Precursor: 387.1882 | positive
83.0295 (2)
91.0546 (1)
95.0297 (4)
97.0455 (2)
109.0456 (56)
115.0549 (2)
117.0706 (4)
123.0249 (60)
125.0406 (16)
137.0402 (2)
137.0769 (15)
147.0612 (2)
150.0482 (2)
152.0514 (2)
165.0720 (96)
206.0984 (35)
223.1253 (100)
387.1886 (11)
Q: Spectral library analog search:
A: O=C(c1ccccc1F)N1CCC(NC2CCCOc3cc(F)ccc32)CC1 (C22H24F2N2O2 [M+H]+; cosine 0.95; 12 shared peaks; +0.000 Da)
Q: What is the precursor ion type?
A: [M+H]+
Q: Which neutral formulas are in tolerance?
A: C22H24F2N2O2 (+0.9 ppm), C18H31N2O3PS (+4.2 ppm), C15H29F3N4S2 (+6.1 ppm), C18H20F2N8 (+7.8 ppm); 86 CHNOPSFCl formulas within 10 ppm
Q: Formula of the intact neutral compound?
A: C22H24F2N2O2
Q: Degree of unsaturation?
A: 11
Q: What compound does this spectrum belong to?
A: N-(7-fluoro-2,3,4,5-tetrahydro-1-benzoxepin-5-yl)-1-(2-fluorobenzoyl)piperidin-4-amine
Q: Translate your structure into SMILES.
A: O=C(c1ccccc1F)N1CCC(NC2CCCOc3ccc(F)cc32)CC1
Q: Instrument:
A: Bruker timsTOF Pro 2
Q: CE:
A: 20/40/60 eV combined
Q: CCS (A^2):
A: 186.4
